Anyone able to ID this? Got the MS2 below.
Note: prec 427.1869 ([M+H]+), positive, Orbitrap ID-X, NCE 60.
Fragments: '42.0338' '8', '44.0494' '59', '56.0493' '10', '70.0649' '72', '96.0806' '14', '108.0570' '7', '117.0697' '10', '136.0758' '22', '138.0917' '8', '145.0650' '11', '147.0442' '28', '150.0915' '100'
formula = C23H26N2O6
smiles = c1cc2c(cc1C1(O)CCN(CC3CN(c4ccc(OC)cc4)C(=O)O3)CC1)OCO2
name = Panamesine
